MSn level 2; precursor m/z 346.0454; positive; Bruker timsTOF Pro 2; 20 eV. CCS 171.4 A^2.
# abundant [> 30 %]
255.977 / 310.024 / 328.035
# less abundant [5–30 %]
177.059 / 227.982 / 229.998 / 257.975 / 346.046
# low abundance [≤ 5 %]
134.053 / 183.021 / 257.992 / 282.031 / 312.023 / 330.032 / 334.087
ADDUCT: [M+H]+
FORMULA: C14H17BrFNO3
SMILES: CC(C)(O)C(O)C(=O)N1CCc2cc(Br)c(F)cc2C1
